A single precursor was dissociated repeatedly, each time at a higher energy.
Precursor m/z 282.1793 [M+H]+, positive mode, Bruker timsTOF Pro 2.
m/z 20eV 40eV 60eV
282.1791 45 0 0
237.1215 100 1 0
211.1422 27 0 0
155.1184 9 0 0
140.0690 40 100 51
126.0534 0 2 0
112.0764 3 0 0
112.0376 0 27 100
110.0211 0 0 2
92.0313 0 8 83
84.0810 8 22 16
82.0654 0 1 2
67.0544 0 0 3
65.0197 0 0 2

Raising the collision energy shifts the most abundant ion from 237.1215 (C10H16F3N2O+) to 112.0376 (C3H5F3N+).
Major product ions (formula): 237.1215 C10H16F3N2O+; 211.1422 C9H18F3N2+; 140.0690 C5H9F3N+; 112.0376 C3H5F3N+; 92.0313 C3H4F2N+; 84.0810 C5H10N+. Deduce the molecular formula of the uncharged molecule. C12H22F3N3O. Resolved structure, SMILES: C1(CN(CC)CC(F)(F)F)CCN(C(=O)NCC)C1.
